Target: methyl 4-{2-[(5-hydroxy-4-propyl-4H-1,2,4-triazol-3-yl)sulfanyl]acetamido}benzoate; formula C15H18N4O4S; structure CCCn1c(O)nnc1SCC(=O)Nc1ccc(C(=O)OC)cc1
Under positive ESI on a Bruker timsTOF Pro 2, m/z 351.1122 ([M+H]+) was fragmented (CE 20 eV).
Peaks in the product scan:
| m/z | rel. int. |
|---|---|
| 120.0450 | 144 |
| 130.0067 | 23 |
| 158.0026 | 145 |
| 200.0498 | 999 |
| 202.0459 | 60 |
| 319.0863 | 256 |
| 351.1124 | 190 |
CCS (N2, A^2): 189.0
